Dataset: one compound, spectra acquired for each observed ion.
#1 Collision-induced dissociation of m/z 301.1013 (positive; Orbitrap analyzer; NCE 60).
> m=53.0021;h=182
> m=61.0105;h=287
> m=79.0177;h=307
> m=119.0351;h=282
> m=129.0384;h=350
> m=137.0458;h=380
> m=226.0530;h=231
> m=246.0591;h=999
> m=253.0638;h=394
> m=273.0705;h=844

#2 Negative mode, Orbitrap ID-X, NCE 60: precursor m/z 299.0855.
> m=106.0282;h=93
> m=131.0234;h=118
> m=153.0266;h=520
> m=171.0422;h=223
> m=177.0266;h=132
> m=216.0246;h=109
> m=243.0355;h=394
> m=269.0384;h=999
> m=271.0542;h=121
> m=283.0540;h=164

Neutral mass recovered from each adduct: 300.0940 from 301.1013 as [M+H]+; 300.0928 from 299.0855 as [M-H]-.
Question: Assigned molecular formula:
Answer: C14H10F2N6
Question: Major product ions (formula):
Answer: from the [M-H]- precursor, 283.0540 C13H5F2N6-; 271.0542 C12H5F2N6-; 269.0384 C12H3F2N6-; 243.0355 C11H3F2N5-; 171.0422 C7H3N6-
Question: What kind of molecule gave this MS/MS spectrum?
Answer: Purines and purine derivatives
Question: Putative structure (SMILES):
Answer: CCn1cnc2c(Nc3cc(F)cc(F)c3)nc(C#N)nc21
Question: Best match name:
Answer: Cruzain-IN-1
